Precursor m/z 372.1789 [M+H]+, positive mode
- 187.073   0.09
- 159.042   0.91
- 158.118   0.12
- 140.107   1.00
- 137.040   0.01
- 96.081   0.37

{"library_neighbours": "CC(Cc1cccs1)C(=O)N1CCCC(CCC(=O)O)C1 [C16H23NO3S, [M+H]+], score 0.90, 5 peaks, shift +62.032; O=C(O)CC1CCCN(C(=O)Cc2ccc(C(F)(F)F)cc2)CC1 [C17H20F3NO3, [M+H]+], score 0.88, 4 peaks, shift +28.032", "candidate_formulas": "C19H24F3NO3 (+2.1 ppm), C17H24ClF2N5 (+7.5 ppm), C16H26ClF4N3 (-9.5 ppm); 61 CHNOPSFCl formulas within 10 ppm", "formula": "C19H24F3NO3", "fragments": "187.073 C10H10F3+, 159.042 C8H6F3+, 158.118 C8H16NO2+, 140.107 C8H14NO+, 96.081 C6H10N+", "name": "3-(1-{2-methyl-3-[3-(trifluoromethyl)phenyl]propanoyl}piperidin-3-yl)propanoic acid", "smiles": "CC(Cc1cccc(C(F)(F)F)c1)C(=O)N1CCCC(CCC(=O)O)C1", "instrument": "Bruker timsTOF Pro 2", "collision_energy": "40 eV", "ccs": "174.6"}
